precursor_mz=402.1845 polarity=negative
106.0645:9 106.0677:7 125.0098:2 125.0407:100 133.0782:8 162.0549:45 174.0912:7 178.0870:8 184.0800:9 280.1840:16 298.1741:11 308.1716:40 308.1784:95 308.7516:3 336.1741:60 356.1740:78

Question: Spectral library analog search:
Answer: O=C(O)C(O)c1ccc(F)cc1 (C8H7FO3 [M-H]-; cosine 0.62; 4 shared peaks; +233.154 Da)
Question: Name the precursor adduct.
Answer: [M+HCOO]-
Question: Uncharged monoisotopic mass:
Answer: 357.1853
Question: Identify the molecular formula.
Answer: C20H24FN3O2
Question: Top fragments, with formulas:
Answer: 298.1741 C18H21FN3-; 162.0549 C9H8NO2-; 125.0407 C7H6FO-
Question: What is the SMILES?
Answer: c1cnccc1CN1CCC(NC(=O)COc2cc(C)ccc2F)CC1
Question: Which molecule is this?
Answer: 2-(2-fluoro-5-methylphenoxy)-N-{1-[(pyridin-4-yl)methyl]piperidin-4-yl}acetamide
Question: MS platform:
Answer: Bruker timsTOF Pro 2
Question: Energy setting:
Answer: stepped 20/40/60 eV
Question: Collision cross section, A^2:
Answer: 198.2
